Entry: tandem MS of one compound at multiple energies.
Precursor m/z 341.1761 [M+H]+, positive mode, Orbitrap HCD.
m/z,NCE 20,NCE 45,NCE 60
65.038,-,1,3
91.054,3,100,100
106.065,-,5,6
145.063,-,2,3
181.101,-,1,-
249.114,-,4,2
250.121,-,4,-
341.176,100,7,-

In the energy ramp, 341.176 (C22H21N4+) starts as the base peak and 91.054 (C7H7+) ends as it.
Fragments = 91.054 C7H7+
Formula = C22H20N4
Smiles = c1ccc(CNc2nc(NCc3ccccc3)c3ccccc3n2)cc1
Name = DBeQ
